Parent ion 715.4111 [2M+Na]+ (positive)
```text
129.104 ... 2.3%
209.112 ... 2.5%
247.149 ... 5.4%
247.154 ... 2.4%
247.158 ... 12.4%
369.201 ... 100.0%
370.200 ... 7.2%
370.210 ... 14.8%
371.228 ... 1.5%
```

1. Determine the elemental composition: C17H26N6O2
2. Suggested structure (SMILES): CCN1CCOC(CNC(=O)Cc2cc(C)[nH]n2)C1c1nccn1C
3. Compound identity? N-{[(2S,3S)-4-ethyl-3-(1-methyl-1H-imidazol-2-yl)morpholin-2-yl]methyl}-2-(5-methyl-1H-pyrazol-3-yl)acetamide
4. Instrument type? Bruker timsTOF Pro 2
5. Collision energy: 60 eV
6. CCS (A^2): 260.0
